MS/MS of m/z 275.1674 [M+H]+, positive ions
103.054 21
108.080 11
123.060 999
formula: C15H19FN4
fragments: 123.060 C8H8F+
groups: secondary amine; benzene ring; piperidine; aryl fluoride
smiles: Cc1cc(F)ccc1Cn1cc(C2CCCNC2)nn1
instrument: Orbitrap ID-X
collision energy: NCE 45%
